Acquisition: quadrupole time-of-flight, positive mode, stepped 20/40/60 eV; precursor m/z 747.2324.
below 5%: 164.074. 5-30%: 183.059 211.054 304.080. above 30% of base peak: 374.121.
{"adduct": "[2M+H]+", "formula": "C15H23N3O4S2", "fragments": "211.054 C9H11N2O2S+; 183.059 C8H11N2OS+; 164.074 C6H14NO2S+", "smiles": "CCN(C(=O)Cc1csc(NC(=O)C(C)C)n1)C1CCS(=O)(=O)C1", "name": "N-(4-{[(1,1-dioxo-1lambda6-thiolan-3-yl)(ethyl)carbamoyl]methyl}-1,3-thiazol-2-yl)-2-methylpropanamide"}
